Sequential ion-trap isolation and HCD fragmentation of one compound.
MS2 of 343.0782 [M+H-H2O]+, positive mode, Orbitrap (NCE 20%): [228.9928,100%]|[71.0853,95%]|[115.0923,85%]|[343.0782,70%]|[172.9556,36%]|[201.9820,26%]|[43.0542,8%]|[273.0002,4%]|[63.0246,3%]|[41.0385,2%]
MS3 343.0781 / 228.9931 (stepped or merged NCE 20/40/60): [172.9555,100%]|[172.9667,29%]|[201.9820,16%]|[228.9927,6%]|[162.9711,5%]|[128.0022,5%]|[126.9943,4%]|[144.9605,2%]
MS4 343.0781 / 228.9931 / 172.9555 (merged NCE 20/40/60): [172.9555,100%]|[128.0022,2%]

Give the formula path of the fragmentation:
C14H18BCl2N2O3+, minus C5H11BO2 gives C9H7Cl2N2O+, minus C2H4N2 gives C7H3Cl2O+
Which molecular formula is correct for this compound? C14H19BCl2N2O4. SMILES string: CC(C)CC(NC(=O)CNC(=O)c1cc(Cl)ccc1Cl)B(O)O. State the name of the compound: Ixazomib.
